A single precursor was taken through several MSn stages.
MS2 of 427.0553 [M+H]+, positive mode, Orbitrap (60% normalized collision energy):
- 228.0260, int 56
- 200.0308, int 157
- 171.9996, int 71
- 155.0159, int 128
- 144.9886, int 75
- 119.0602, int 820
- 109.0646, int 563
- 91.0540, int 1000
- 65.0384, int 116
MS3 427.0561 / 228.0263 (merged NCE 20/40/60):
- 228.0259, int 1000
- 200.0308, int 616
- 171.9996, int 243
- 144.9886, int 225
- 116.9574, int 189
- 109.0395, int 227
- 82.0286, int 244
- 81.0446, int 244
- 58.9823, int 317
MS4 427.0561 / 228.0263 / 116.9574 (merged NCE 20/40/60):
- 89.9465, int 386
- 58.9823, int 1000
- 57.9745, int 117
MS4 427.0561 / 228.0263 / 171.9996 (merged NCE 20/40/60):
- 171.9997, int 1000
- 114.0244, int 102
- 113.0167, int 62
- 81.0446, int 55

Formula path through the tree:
C16H19N4O4S3+, minus C8H9NO3S gives C8H10N3OS2+, minus C6H9NO gives C2HN2S2+
C16H19N4O4S3+, minus C8H9NO3S gives C8H10N3OS2+, minus C3H4O gives C5H6N3S2+
Q: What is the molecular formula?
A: C16H18N4O4S3
Q: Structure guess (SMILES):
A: CCSc1nnc(NC(=O)C2CCC(=O)N2S(=O)(=O)c2ccc(C)cc2)s1
Q: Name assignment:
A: N-[5-(ETHYLSULFANYL)-1,3,4-THIADIAZOL-2-YL]-1-(4-METHYLBENZENESULFONYL)-5-OXOPYRROLIDINE-2-CARBOXAMIDE
